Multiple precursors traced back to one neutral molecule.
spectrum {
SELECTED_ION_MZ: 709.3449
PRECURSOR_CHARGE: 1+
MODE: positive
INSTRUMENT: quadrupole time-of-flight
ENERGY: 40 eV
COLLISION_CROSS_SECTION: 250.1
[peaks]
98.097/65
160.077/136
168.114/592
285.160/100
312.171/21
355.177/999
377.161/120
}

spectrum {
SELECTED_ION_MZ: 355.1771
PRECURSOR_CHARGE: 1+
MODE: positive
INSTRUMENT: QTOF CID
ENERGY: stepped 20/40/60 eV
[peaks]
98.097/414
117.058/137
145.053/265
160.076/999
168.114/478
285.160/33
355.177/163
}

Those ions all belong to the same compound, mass 354.1688 from 709.3449 as [2M+H]+; 354.1698 from 355.1771 as [M+H]+.
1. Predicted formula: C19H22N4O3
2. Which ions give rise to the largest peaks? from the [M+H]+ precursor, 285.160 C17H21N2O2+, 168.114 C8H14N3O+, 160.076 C10H10NO+, 117.058 C8H7N+, 98.097 C6H12N+
3. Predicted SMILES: COc1ccc2[nH]cc(CC(=O)N3CCCCCC3c3ncon3)c2c1
